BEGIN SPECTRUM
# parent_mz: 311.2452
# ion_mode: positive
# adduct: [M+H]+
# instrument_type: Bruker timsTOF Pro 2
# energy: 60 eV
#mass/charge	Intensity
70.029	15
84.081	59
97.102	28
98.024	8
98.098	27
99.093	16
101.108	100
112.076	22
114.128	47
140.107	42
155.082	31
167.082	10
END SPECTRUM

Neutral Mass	310.2369
Precursor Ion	C16H31N4O2+
Fragments	155.082 C7H11N2O2+, 140.107 C8H14NO+, 114.128 C7H16N+, 101.108 C5H13N2+, 84.081 C5H10N+
Formula	C16H30N4O2
Rdbe	4
Smiles	CN1CCN(C(=O)CCNC(=O)N2CCCC(C)(C)C2)CC1
